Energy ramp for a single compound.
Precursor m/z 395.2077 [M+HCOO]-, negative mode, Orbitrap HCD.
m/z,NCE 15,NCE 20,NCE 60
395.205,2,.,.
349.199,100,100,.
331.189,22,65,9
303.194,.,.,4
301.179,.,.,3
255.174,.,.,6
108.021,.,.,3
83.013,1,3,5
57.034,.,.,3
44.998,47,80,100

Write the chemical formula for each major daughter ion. 44.998 CHO2-. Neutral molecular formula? C20H30O5. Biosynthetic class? Terpenoids > Diterpenoids. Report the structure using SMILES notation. C=C1CCC2C(C)(CO)C(O)CCC2(C)C1CC(O)C1=CCOC1=O. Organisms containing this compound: Andrographis paniculata.
